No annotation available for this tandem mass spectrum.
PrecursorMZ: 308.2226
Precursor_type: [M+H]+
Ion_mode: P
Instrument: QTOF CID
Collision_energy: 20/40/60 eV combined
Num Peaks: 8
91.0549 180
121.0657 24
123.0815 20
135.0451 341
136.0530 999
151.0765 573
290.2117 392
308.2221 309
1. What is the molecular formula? C18H29NO3
2. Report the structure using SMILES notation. COc1cccc(CNC2CCC(O)(C(C)C)CC2)c1OC
